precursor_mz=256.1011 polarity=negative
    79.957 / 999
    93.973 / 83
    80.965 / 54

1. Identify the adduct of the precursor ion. [M-H]-
2. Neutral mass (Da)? 257.1086
3. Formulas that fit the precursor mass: C10H21F2NS2 (+0.1 ppm), C12H19NO3S (-0.7 ppm), C13H12FN5 (+2.7 ppm); 8 CHNOPSFCl formulas within 5 ppm
4. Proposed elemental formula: C12H19NO3S
5. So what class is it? Benzenoids > Benzene and substituted derivatives > Toluenes
6. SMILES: S(=O)(=O)(O)CCCN(CC)c1cccc(C)c1
7. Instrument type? Orbitrap ID-X
8. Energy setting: NCE 60
